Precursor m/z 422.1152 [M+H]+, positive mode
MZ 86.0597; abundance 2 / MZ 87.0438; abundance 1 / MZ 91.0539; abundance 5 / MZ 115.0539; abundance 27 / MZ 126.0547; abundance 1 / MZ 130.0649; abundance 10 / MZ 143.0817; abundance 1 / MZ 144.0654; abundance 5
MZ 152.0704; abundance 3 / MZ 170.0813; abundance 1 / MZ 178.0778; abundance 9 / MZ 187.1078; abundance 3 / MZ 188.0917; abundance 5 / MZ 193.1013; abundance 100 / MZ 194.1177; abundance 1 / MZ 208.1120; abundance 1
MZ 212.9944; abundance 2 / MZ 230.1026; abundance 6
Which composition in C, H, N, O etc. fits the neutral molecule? C20H18F3N3O2S
If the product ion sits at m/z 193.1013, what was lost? C5H6F3N3O2S
Informative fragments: 91.0539 = benzyl/tropylium
Name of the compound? 2-{[1-methyl-3-(trifluoromethyl)-1H-pyrazol-4-yl]sulfonyl}-4-phenyl-1,2,3,4-tetrahydroisoquinoline
Structure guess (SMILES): Cn1cc(S(=O)(=O)N2Cc3ccccc3C(c3ccccc3)C2)c(C(F)(F)F)n1
Instrument: Orbitrap ID-X
CE: NCE 30%
